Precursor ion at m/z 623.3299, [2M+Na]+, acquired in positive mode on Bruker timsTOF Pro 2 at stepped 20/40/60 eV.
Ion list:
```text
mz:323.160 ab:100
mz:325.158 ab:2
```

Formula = C15H20N6O
Precursor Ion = C30H40N12NaO2+
